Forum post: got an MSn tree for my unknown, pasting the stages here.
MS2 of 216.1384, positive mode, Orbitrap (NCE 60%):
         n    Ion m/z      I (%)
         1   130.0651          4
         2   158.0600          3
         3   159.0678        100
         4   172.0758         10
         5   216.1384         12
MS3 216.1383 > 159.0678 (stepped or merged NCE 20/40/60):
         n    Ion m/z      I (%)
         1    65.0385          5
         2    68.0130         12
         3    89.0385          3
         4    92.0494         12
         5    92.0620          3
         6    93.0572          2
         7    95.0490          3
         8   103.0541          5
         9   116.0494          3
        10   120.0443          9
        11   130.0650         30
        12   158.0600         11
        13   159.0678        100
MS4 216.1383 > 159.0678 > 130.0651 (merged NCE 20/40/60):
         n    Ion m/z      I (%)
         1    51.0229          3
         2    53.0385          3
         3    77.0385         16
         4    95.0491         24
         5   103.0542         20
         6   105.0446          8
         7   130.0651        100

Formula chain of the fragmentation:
C14H18NO+ -(C4H9)-> C10H9NO+ -(CHO)-> C9H8N+
1. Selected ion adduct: [M+H]+
2. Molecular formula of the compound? C14H17NO
3. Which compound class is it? Quinolines and derivatives
4. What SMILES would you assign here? CCCCCc1cc(=O)c2ccccc2[nH]1
5. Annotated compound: 2-Pentyl-1H-quinolin-4-one
